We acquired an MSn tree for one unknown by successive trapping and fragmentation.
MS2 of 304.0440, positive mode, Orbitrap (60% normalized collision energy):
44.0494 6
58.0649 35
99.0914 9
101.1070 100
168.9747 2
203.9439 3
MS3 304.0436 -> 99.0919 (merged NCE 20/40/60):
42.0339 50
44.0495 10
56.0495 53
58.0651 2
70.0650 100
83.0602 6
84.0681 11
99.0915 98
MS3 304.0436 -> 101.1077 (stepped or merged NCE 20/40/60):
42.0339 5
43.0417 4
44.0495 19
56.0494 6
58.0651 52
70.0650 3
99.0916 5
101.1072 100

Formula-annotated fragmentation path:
C12H16Cl2N3S+ -(C7H5Cl2NS)-> C5H11N2+
C12H16Cl2N3S+ -(C7H3Cl2NS)-> C5H13N2+
The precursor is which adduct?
[M+H]+
What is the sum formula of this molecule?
C12H15Cl2N3S
Top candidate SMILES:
CN1CCN(C(=S)Nc2ccc(Cl)c(Cl)c2)CC1
